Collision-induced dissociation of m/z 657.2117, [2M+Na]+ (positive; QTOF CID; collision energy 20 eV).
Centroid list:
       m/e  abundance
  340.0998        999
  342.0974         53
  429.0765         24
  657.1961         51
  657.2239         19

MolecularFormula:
C15H16FN5S
Precursor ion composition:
C30H32F2N10NaS2+
